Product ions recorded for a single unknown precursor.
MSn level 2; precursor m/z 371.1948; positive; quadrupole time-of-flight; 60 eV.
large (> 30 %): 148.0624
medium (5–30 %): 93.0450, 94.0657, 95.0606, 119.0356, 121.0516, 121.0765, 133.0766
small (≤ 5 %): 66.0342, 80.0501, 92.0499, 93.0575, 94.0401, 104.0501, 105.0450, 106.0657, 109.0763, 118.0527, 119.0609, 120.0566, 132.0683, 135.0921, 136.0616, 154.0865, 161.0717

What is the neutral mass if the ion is [M+H]+? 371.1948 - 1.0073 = 370.1875 Da.
Candidates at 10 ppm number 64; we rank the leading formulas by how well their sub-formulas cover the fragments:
C14H23FN8O3 -0.5 ppm, 100%
C15H27N6O3P -1.9 ppm, 100%
C16H27ClN6O2 -2.4 ppm, 100%
C17H22N8O2 +2.6 ppm, 100%
C14H26N8O2S -6.5 ppm, 100%
Tied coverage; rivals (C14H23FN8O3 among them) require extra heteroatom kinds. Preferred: C17H22N8O2, +2.6 ppm, RDBE 11.
Peak-by-peak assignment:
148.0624 C6H6N5+, loss of C11H17N3O2
133.0766 C8H9N2+, loss of C9H14N6O2
121.0765 C7H9N2+, loss of C10H14N6O2
121.0516 C5H5N4+, loss of C12H18N4O2
119.0356 C5H3N4+, loss of C12H20N4O2
95.0606 C5H7N2+, loss of C12H16N6O2
94.0657 C6H8N+, loss of C11H15N7O2
93.0450 C5H5N2+, loss of C12H18N6O2
80.0501 C5H6N+, loss of C12H17N7O2
Substructures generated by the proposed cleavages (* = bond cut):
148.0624 *CNc1ncnc2[nH]ncc12
121.0516 *c1ncnc2[nH]ncc12
119.0356 *c1ncnc2[nH]ncc12
95.0606 *C(*)c1cnn(C)c1
The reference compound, COCCN1C(=O)CC(CNc2ncnc3[nH]ncc23)C1c1cnn(C)c1, has the formula C17H22N8O2.
